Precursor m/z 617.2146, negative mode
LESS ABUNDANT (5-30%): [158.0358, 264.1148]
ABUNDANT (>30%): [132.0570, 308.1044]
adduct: [2M-H]-
neutral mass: 309.1113
formula: C17H15N3O3
smiles: O=C(CCc1ccccc1C(=O)O)Nc1nc2ccccc2[nH]1
name: 2-{2-[(1H-1,3-benzodiazol-2-yl)carbamoyl]ethyl}benzoic acid
instrument: Bruker timsTOF Pro 2
collision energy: 20/40/60 eV combined
ccs: 241.2
